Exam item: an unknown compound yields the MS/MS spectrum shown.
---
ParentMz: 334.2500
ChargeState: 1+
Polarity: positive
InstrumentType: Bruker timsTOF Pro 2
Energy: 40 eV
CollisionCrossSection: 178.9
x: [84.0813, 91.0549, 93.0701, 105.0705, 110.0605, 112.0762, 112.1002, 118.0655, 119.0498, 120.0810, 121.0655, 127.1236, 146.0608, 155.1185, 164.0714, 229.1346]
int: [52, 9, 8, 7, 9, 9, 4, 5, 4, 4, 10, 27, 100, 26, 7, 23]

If [M+H]+ is correct, the neutral compound is 334.2500 - 1.0073 = 333.2427 Da.
The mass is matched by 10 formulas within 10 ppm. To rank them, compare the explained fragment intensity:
C19H31N3O2 +3.3 ppm, 92%
C12H28FN9O +7.9 ppm, 52%
C14H32ClN7 +5.9 ppm, 40%
C16H32FN3O3 -0.1 ppm, 39%
C16H35N3O2S -6.8 ppm, 39%
Anyone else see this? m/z 164.0714 fits C9H10NO2+ from C19H31N3O2 but nothing from C12H28FN9O.
The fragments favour C19H31N3O2 (+3.3 ppm; RDBE 6).
Peak-by-peak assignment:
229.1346 C14H17N2O+, loss of C5H15NO
155.1185 C8H15N2O+, loss of C11H17NO
146.0608 C9H8NO+, loss of C10H24N2O
127.1236 C7H15N2+, loss of C12H17NO2
121.0655 C8H9O+, loss of C11H23N3O
112.0762 C6H10NO+, loss of C13H22N2O
110.0605 C6H8NO+, loss of C13H24N2O
91.0549 C7H7+, loss of C12H25N3O2; benzyl/tropylium
84.0813 C5H10N+, loss of C14H22N2O2; tetrahydropyridinium (piperidine type)
In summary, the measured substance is C(C)(C)OCc1ccccc1CNC(=O)N1CCCC(N(C)C)C1, of composition C19H31N3O2.
